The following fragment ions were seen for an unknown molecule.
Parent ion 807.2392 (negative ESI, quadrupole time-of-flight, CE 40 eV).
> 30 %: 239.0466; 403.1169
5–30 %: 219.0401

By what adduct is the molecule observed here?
[2M-H]-
Exact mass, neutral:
404.1231
Elemental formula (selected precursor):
C36H35F4N12O2S2-
Assign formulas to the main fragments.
219.0401 C11H8FN2S-
Interpret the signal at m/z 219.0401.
C11H8FN2S-
Chemical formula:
C18H18F2N6OS
What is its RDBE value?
12
Detected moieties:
urea, benzene ring, thiazole, aryl fluoride
What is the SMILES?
Fc1ccc(Cc2sc(NC(=O)NCc3nnc4n3CCC4)nc2C)c(F)c1
